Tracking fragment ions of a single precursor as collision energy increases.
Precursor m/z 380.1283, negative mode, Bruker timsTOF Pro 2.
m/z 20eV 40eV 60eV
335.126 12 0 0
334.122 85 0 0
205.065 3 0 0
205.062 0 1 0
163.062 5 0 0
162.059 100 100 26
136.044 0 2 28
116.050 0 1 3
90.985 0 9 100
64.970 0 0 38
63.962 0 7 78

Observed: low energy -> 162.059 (C6H12NO2S-) base peak; high energy -> 90.985 (C2H3O2S-) base peak.
ADDUCT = [M+HCOO]-
FRAGMENTS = 334.122 C16H20N3O3S-; 162.059 C6H12NO2S-; 136.044 C4H10NO2S-; 90.985 C2H3O2S-; 64.970 HO2S-; 63.962 O2S-
FORMULA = C16H21N3O3S
SMILES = CC1CCS(=O)(=O)CCN1C(=O)NCCc1cccc(C#N)c1
